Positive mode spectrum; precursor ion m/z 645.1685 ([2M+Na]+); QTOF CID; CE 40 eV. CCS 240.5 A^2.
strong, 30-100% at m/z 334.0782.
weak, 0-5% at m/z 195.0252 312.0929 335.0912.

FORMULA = C14H12F3N3O2
GROUPS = amide, pyridine, trifluoromethyl
SMILES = O=C(NC1(CC(F)(F)F)CC1)c1coc(-c2cccnc2)n1
